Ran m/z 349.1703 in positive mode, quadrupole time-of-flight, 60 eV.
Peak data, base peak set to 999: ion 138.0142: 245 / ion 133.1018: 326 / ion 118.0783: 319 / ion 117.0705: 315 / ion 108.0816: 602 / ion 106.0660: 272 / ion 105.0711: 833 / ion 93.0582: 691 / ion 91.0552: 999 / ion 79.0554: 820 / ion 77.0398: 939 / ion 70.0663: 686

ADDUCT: [M+H]+
FORMULA: C17H24N4O2S
SMILES: CC(C)(C)c1ccc(S(=O)(=O)NCc2cn(C3CCC3)nn2)cc1
